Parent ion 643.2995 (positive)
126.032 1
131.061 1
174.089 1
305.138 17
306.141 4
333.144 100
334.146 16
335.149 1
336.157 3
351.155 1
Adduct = [2M+Na]+
Formula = C16H18N6O
Precursor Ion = C32H36N12NaO2+
Fragments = 333.144 C16H18N6NaO+
Groups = benzene ring
Name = 2-[(5-cyclohexyl-1,2,4-oxadiazol-3-yl)methyl]-5-phenyl-2H-1,2,3,4-tetrazole
Smiles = c1ccc(-c2nnn(Cc3noc(C4CCCCC4)n3)n2)cc1
Instrument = Bruker timsTOF Pro 2
Collision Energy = 20/40/60 eV combined
Ccs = 249.5
